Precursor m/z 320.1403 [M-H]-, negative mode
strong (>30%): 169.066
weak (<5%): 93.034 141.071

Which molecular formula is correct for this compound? C19H19N3O2. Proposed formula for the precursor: C19H18N3O2-. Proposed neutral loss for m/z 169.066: C7H9N3O. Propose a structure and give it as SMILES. c1(-c2ccccc2OCCNC(=O)c2cc(C)[nH]n2)ccccc1. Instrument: Orbitrap ID-X. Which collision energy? NCE 60%.
